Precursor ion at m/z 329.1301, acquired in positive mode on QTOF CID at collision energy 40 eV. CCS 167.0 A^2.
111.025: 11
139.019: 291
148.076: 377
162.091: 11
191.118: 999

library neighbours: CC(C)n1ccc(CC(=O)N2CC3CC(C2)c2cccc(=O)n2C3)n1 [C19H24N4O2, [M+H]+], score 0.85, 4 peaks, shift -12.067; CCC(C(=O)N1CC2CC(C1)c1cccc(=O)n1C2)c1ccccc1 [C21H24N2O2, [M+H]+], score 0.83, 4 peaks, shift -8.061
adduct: [M+H]+
formula: C18H17FN2O3
fragments: 191.118 C11H15N2O+, 148.076 C9H10NO+, 139.019 C7H4FO2+
name: (1R,9S)-11-(4-fluoro-2-hydroxybenzoyl)-7,11-diazatricyclo[7.3.1.0,2,7]trideca-2,4-dien-6-one
smiles: O=C(c1ccc(F)cc1O)N1CC2CC(C1)c1cccc(=O)n1C2
